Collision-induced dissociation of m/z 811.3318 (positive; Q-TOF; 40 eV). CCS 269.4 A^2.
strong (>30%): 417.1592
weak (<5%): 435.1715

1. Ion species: [2M+Na]+
2. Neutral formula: C20H24F2N2O4
